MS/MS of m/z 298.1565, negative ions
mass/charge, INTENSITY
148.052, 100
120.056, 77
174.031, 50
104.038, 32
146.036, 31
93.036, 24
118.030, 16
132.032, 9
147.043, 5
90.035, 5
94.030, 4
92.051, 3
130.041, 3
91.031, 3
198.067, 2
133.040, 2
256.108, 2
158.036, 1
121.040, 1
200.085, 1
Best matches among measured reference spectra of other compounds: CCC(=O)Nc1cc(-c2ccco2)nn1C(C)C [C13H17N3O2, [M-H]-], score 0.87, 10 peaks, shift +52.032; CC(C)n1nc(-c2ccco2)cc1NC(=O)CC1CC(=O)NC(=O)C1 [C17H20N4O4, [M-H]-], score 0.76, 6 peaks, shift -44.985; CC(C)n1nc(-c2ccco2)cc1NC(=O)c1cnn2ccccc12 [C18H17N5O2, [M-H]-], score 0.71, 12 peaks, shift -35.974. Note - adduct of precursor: [M-H]-. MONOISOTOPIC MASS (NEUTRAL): 299.1634. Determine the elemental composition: C17H21N3O2. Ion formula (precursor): C17H20N3O2-. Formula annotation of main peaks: 174.031 C8H4N3O2-; 148.052 C7H6N3O-; 120.056 C6H6N3-. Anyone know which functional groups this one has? amide; furan; pyrazole. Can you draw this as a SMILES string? CC(C)n1nc(-c2ccco2)cc1NC(=O)C1CC12CCC2. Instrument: Bruker timsTOF Pro 2. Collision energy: 60 eV. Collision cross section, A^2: 181.9.
